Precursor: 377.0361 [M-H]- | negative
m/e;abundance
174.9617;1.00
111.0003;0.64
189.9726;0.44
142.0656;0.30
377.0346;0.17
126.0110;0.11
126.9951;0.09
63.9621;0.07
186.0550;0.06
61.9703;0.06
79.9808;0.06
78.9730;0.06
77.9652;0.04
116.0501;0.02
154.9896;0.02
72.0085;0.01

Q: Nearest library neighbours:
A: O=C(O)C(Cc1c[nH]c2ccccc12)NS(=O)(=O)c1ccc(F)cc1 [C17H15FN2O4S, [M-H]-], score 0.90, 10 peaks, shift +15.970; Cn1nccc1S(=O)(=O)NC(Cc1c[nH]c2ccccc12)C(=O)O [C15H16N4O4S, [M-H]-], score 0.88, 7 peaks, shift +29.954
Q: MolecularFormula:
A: C17H15ClN2O4S
Q: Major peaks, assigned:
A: 189.9726 C6H5ClNO2S-, 174.9617 C6H4ClO2S-, 142.0656 C10H8N-, 111.0003 C6H4Cl-, 63.9621 O2S-
Q: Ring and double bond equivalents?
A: 11
Q: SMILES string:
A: O=C(O)C(Cc1c[nH]c2ccccc12)NS(=O)(=O)c1ccc(Cl)cc1
Q: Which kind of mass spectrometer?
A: Orbitrap ID-X, MSn scans merged into one pseudo-MS2
Q: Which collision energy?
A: NCE 20/30/40/60 merged
